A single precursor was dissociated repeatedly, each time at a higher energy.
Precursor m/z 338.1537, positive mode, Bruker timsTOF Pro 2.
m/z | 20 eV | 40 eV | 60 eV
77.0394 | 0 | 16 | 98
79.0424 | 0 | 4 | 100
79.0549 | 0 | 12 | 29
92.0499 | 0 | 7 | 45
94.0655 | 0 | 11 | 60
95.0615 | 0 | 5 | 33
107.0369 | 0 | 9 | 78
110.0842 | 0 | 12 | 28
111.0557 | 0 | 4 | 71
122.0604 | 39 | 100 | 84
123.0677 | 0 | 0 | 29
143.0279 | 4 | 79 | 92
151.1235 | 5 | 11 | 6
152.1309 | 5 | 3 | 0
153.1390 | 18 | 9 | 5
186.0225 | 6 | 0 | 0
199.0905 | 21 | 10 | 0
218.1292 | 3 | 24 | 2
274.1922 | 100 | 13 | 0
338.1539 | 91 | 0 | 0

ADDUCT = [M+H]+
FRAGMENTS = 199.0905 C9H15N2OS+; 153.1390 C9H17N2+; 151.1235 C9H15N2+; 143.0279 C5H7N2OS+; 122.0604 C7H8NO+; 110.0842 C6H10N2+; 107.0369 C6H5NO+; 95.0615 C5H7N2+
FORMULA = C16H23N3O3S
SMILES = CCCCn1c(S(=O)(=O)Cc2cccc(OC)n2)nc(C)c1C
NAME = 2-{[(1-butyl-4,5-dimethyl-1H-imidazol-2-yl)sulfonyl]methyl}-6-methoxypyridine
